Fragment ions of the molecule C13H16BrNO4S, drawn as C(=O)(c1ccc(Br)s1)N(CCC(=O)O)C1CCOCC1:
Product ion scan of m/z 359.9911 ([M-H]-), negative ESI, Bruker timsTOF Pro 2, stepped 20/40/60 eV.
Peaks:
78.920	382	Br-
160.907	999	C4H2BrS-
287.970	590	C10H11BrNO2S-
359.991	190	C13H15BrNO4S-
